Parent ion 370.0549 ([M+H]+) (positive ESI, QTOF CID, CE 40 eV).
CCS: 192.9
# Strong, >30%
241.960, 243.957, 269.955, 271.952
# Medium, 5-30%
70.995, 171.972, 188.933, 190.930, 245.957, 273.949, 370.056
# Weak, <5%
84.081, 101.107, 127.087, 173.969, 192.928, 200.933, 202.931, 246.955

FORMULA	C16H17Cl2N3OS
SMILES	Cc1nc(-c2cc(Cl)ccc2Cl)sc1C(=O)N1CCC(CN)C1
